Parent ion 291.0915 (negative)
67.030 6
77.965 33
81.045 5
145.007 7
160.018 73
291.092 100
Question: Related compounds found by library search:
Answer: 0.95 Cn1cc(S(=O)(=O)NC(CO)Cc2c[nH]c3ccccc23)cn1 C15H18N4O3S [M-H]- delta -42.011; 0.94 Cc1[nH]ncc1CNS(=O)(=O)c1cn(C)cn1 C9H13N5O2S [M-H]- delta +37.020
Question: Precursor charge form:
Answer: [M-H]-
Question: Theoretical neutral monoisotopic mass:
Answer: 292.0994
Question: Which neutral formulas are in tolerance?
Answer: C8H17ClN8S (+0.8 ppm), C13H16N4O2S (-2.1 ppm), C15H17ClN2O2 (+3.2 ppm); 20 CHNOPSFCl formulas within 5 ppm
Question: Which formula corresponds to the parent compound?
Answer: C13H16N4O2S
Question: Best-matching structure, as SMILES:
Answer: Cn1cnc(S(=O)(=O)NC2Cc3ccccc3C2N)c1
Question: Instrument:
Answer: Orbitrap ID-X
Question: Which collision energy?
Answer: merged NCE 20/45/60
